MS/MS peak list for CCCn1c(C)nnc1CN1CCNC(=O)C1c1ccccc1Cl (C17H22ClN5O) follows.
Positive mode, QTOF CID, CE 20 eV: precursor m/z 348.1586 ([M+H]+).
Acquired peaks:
223.064 100.0, 348.159 57.3, 320.164 25.8,
195.069 19.6, 140.119 8.7, 126.103 7.2
